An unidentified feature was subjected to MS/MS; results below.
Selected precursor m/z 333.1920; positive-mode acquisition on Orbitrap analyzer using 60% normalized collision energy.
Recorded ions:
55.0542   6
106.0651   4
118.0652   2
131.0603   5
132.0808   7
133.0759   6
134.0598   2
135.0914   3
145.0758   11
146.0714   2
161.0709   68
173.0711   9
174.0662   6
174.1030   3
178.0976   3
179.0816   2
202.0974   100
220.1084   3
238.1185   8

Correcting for [M+H]+, the parent compound comes out at 333.1920 - 1.0073 = 332.1847 Da.
Candidates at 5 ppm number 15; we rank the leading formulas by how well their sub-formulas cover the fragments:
C17H24N4O3 -0.4 ppm, 99%
C10H21FN10O2 +4.3 ppm, 54%
C9H26ClFN8O2 -1.2 ppm, 47%
Chosen: C17H24N4O3. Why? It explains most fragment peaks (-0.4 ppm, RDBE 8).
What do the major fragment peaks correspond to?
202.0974 C11H12N3O+, loss of C6H13NO2
174.0662 C9H8N3O+, loss of C8H17NO2
173.0711 C10H9N2O+, loss of C7H16N2O2
161.0709 C9H9N2O+, loss of C8H16N2O2
145.0758 C9H9N2+, loss of C8H16N2O3
133.0759 C8H9N2+, loss of C9H16N2O3
131.0603 C8H7N2+, loss of C9H18N2O3
106.0651 C7H8N+, loss of C10H17N3O3
55.0542 C4H7+, loss of C13H18N4O3
Answer: C17H24N4O3, CC(=O)NCC1CCn2ncc(C(=O)N3CCOCC34CC4)c2C1
